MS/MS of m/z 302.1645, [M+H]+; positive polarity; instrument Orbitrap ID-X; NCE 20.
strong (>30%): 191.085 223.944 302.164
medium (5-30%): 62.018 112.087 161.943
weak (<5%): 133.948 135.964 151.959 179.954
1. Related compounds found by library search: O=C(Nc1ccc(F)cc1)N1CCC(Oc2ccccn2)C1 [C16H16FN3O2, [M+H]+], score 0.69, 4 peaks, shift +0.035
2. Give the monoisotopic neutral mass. 301.1572
3. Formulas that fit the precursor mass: C12H23N5O2S (-0.1 ppm), C10H17F2N9 (-0.9 ppm), C11H25ClFN3O3 (+1.2 ppm), C7H24ClN9S (+2.8 ppm), C7H18F3N9O (-4.7 ppm); 10 CHNOPSFCl formulas within 5 ppm
4. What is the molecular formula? C12H23N5O2S
5. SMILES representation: n1nc(CN2CCCCC2CS(N)(=O)=O)n(CC)c1C
